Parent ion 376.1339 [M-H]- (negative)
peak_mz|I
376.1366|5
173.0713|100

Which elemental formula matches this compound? C18H23N3O4S. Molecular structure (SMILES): c1c(-c2cccc(OC)c2)n[nH]c1C(=O)NC1CCC(S(C)(=O)=O)CC1. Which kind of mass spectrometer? Bruker timsTOF Pro 2. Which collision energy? 40 eV. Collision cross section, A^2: 219.0.
